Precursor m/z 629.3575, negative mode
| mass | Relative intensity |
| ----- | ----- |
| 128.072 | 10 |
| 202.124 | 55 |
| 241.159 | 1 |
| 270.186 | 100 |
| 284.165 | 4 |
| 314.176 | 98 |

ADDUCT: [2M-H]-
FORMULA: C19H25NO3
SMILES: CC1(C(=O)O)CCN(C(=O)C2CCC(c3ccccc3)CC2)C1
INSTRUMENT: Bruker timsTOF Pro 2
COLLISION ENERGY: 60 eV
CCS: 258.3
